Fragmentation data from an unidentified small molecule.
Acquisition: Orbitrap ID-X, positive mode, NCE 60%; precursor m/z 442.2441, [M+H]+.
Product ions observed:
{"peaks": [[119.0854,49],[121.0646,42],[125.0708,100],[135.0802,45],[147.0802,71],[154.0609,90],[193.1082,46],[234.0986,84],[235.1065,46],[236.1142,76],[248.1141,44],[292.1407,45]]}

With [M+H]+ as the ion type, we get M = 442.2441 - 1.0073 = 441.2368.
The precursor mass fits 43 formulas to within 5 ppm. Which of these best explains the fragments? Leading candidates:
C18H32ClN9O2 +0.2 ppm, 100%
C17H32N9O3P +0.6 ppm, 100%
C23H31N5O4 -1.8 ppm, 100%
Result: C23H31N5O4 (-1.8 ppm, RDBE 11). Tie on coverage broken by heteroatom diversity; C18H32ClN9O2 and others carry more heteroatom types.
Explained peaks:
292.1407 C13H18N5O3+, loss of C10H14O
248.1141 C11H14N5O2+, loss of C12H18O2
236.1142 C10H14N5O2+, loss of C13H18O2
234.0986 C10H12N5O2+, loss of C13H20O2
147.0802 C10H11O+, loss of C13H21N5O3
135.0802 C9H11O+, loss of C14H21N5O3
119.0854 C9H11+, loss of C14H21N5O4
Substructure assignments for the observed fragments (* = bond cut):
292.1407 *CC(O)Cn1c(N2CCCC2)nc2c1c(=O)[nH]c(=O)n2C
248.1141 *Cn1c(N2CCCC2)nc2c1c(=O)[nH]c(=O)n2C
236.1142 *n1c(N2CCCC2)nc2c1c(=O)[nH]c(=O)n2C
234.0986 *n1c(N2CCCC2)nc2c1c(=O)[nH]c(=O)n2C
Annotation: Cc1ccc(C(C)C)c(OCC(O)Cn2c(N3CCCC3)nc3c2c(=O)[nH]c(=O)n3C)c1, C23H31N5O4
